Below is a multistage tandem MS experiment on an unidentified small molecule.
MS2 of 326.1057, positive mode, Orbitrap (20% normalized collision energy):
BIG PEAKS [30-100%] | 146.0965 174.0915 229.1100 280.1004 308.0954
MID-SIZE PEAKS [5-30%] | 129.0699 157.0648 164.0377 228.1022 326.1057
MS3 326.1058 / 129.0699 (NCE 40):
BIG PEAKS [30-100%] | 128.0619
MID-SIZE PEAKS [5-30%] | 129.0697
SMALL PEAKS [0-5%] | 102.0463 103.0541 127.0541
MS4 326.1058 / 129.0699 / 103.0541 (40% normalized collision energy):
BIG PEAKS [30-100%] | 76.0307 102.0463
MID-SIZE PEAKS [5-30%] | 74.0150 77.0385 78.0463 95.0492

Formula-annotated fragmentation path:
C15H20NO5S+, minus C5H11NO5S gives C10H9+, minus C2H2 gives C8H7+
- PRECURSOR_TYPE: [M+H]+
- Give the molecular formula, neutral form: C15H19NO5S
- What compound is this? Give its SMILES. CC(C(=O)N1CC(C(=O)O)C(c2ccccc2)C1)S(C)(=O)=O
